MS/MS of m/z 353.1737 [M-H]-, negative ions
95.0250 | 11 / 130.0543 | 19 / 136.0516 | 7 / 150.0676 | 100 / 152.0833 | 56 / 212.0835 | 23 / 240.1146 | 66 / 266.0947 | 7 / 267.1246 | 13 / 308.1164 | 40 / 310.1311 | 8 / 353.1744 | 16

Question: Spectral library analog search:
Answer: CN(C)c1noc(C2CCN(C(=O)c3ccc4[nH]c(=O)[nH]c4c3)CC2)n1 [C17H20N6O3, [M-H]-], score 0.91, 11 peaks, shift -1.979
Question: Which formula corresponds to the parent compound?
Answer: C18H22N6O2
Question: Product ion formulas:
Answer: 240.1146 C14H14N3O-; 152.0833 C7H10N3O-; 150.0676 C7H8N3O-
Question: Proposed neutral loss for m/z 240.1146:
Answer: C4H7N3O
Question: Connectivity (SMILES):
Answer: Cc1nc2cc(C(=O)N3CCC(c4nc(N(C)C)no4)CC3)ccc2[nH]1
Question: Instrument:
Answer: Bruker timsTOF Pro 2
Question: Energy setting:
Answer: 40 eV
Question: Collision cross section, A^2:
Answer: 199.1
